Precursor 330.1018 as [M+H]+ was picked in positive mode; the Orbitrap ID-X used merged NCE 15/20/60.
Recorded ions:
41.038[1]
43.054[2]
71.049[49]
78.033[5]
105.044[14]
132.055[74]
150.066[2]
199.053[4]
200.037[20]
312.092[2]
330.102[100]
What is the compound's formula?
C15H15N5O2S
Give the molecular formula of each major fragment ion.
199.053 C8H11N2O2S+, 132.055 C7H6N3+, 71.049 C4H7O+
Any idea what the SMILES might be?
O=C(NCc1nc2ncccc2[nH]1)c1csc(C2CCCO2)n1
